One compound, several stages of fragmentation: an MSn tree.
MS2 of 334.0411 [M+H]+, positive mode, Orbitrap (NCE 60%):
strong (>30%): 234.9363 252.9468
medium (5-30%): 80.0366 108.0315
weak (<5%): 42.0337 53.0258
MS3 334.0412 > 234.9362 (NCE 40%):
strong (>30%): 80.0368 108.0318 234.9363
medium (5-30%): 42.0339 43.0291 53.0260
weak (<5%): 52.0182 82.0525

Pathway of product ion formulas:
C11H17IN3O+ -(C6H13N)-> C5H4IN2O+
{"formula": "C11H16IN3O", "smiles": "CC1CCCCN1C(=O)c1nn(C)cc1I"}
